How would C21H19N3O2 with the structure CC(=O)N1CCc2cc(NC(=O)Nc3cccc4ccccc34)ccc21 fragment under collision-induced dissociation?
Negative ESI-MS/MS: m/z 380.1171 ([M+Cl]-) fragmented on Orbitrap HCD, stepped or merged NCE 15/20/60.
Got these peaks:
380.116 <49>
344.139 <90>
175.087 <67>
142.065 <100>
